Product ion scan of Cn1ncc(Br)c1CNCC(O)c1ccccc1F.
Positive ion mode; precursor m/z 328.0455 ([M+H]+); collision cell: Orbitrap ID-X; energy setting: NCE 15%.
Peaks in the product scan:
#	ProductMz	abundance
1	122.0601	3
2	138.0715	6
3	172.9711	100
4	203.0981	4
5	230.1091	17
6	281.0088	2
7	310.0354	8
8	328.0458	7
